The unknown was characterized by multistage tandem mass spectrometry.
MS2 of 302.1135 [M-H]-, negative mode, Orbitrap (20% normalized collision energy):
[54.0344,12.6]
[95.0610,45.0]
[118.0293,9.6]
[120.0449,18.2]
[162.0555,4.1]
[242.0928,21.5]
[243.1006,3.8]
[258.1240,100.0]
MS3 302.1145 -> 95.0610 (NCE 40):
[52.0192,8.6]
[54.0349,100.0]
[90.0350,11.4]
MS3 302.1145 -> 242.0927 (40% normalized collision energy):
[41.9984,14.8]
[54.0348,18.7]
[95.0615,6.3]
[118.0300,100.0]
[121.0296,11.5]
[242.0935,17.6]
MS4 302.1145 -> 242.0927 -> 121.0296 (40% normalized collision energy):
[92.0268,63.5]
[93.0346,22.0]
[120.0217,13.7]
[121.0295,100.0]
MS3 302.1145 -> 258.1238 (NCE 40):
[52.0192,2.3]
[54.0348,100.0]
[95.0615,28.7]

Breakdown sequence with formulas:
C15H16N3O4- -(C10H9NO4)-> C5H7N2-
C15H16N3O4- -(C2H4O2)-> C13H12N3O2- -(C6H7N3)-> C7H5O2-
C15H16N3O4- -(CO2)-> C14H16N3O2-
Based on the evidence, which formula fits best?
C15H17N3O4
Proposed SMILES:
COc1ccc(C(NC(=O)c2cc(C)nn2C)C(=O)O)cc1
